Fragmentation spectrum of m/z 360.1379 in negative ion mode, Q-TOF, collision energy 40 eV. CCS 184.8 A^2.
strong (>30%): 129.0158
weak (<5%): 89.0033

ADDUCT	[M+HCOO]-
CANDIDATE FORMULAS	C14H19F2N3O3 (+0.8 ppm), C8H20F2N7O2P (+4.1 ppm), C11H23F2N3O3S (-9.9 ppm); 35 CHNOPSFCl formulas within 10 ppm
FORMULA	C14H19F2N3O3
PRECURSOR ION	C15H20F2N3O5-
SMILES	CC(C)(CNC(=O)NCCOc1ccc(F)c(F)c1)C(N)=O
